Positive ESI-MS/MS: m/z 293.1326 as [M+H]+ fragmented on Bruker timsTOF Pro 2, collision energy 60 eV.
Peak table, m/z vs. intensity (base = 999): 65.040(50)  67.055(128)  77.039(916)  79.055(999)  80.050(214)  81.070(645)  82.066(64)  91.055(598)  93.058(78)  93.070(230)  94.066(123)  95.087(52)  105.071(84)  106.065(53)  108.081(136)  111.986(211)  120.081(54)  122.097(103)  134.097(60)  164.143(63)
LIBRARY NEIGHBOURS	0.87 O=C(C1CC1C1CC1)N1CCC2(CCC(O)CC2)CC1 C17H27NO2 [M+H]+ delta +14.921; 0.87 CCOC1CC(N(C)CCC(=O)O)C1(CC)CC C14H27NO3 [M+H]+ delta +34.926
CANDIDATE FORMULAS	C13H14F2N6 (+1.8 ppm), C9H19F3N2O5 (+2.5 ppm), C15H20N2O2S (+2.7 ppm), C10H21ClN6S (+5.6 ppm); 29 CHNOPSFCl formulas within 10 ppm
FORMULA	C15H20N2O2S
SMILES	O=C(O)c1csc(CN2CC(C3CC3)CC2C2CC2)n1
NAME	rac-2-{[(2R,4S)-2,4-dicyclopropylpyrrolidin-1-yl]methyl}-1,3-thiazole-4-carboxylic acid
